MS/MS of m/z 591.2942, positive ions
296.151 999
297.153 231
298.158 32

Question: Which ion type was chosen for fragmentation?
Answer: [2M+H]+
Question: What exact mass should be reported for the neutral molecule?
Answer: 295.1433
Question: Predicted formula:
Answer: C16H17N5O
Question: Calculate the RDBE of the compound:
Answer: 11
Question: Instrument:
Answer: Bruker timsTOF Pro 2
Question: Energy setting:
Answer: 20 eV
Question: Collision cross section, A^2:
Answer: 235.0
